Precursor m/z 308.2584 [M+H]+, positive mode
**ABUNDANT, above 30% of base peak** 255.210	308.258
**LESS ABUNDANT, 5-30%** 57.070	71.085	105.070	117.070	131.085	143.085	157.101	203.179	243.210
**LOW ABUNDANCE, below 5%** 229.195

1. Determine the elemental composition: C19H33NO2
2. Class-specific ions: 57.070 = butyl cation
3. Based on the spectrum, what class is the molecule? Organonitrogen compounds / Amines
4. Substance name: Fingolimod
5. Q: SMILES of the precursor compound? CCCCCCCCc1ccc(CCC(N)(CO)CO)cc1
6. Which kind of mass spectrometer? Orbitrap ID-X
7. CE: NCE 20%
